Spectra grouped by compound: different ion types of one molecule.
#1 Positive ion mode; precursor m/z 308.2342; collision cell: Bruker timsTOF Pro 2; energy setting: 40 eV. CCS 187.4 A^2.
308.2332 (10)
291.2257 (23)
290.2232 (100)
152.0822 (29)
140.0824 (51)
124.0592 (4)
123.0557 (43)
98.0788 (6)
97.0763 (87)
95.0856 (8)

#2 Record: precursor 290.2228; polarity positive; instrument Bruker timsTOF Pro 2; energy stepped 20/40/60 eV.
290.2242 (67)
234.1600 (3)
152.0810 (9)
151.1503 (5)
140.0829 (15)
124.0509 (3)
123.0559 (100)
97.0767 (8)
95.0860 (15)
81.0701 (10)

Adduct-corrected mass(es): 307.2269 from 308.2342 as [M+H]+; 307.2261 from 290.2228 as [M+H-H2O]+.
1. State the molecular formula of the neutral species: C17H29N3O2
2. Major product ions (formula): from the [M+H]+ precursor, 290.2232 C17H28N3O+; 152.0822 C7H10N3O+; 140.0824 C6H10N3O+; 123.0557 C6H7N2O+; 97.0763 C5H9N2+
3. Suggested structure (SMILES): Cc1cc(C(=O)NCC2(O)CCC(C(C)(C)C)CC2)n(C)n1
4. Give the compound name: N-[(4-tert-butyl-1-hydroxycyclohexyl)methyl]-1,3-dimethyl-1H-pyrazole-5-carboxamide
